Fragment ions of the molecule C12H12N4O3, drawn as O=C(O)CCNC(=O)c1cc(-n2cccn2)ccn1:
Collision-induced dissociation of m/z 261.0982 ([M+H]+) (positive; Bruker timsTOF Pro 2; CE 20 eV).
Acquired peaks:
144.0561 | 18 "C8H6N3+"; 171.0673 | 4 "C9H7N4+"; 172.0512 | 15 "C9H6N3O+"; 189.0777 | 98 "C9H9N4O+"; 190.0616 | 7; 201.0775 | 100 "C10H9N4O+"; 243.0882 | 22 "C12H11N4O2+"; 261.0990 | 23 "C12H13N4O3+"
Ion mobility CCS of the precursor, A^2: 158.2
